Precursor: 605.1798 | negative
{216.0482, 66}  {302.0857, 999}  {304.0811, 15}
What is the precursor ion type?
[2M-H]-
Determine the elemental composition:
C16H17NO3S
Translate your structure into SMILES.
CC(CN(C(=O)c1cc2ccccc2s1)C1CC1)C(=O)O
What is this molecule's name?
3-[1-(1-benzothiophen-2-yl)-N-cyclopropylformamido]-2-methylpropanoic acid
Instrument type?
Bruker timsTOF Pro 2
CE:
20 eV
CCS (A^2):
232.4
